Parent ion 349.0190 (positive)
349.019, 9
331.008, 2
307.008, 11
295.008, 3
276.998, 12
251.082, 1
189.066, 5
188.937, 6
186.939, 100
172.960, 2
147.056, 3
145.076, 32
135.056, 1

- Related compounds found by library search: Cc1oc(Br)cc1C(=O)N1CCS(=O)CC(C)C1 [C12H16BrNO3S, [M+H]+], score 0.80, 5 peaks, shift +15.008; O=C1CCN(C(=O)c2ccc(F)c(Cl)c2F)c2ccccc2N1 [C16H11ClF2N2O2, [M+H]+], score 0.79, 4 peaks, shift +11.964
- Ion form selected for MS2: [M+H]+
- Exact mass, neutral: 348.0110
- What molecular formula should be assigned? C15H13BrN2O3
- Annotate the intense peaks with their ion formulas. 276.998 C12H10BrN2O+; 186.939 C6H4BrO2+; 145.076 C9H9N2+
- Functional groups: amide, lactam, benzene ring, furan, aryl bromide
- Structure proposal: Cc1cc(Br)oc1C(=O)N1CCC(=O)Nc2ccccc21
- Instrument: Bruker timsTOF Pro 2
- CE: 20 eV
- Collision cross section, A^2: 228.4
